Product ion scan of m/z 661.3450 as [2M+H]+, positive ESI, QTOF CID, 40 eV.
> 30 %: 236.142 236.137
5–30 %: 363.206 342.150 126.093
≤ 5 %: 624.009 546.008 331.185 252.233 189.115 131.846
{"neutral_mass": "330.1692", "precursor_ion": "C34H45N8O6+", "fragments": "236.137 C12H18N3O2+", "formula": "C17H22N4O3", "rdbe": "9", "groups": "amide; methoxy; pyridine; pyrrolidine; pyrazole", "smiles": "CCc1cc(C(=O)N2CC(OC)CC2COc2cccnc2)[nH]n1"}
